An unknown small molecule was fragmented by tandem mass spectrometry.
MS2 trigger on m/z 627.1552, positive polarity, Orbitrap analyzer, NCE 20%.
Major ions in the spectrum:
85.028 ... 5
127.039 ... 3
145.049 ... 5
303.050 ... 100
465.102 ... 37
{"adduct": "[M+H]+", "formula": "C27H30O17", "name": "Quercetin 3,4'-diglucoside", "smiles": "O=c1c(OC2OC(CO)C(O)C(O)C2O)c(-c2ccc(OC3OC(CO)C(O)C(O)C3O)c(O)c2)oc2cc(O)cc(O)c12"}
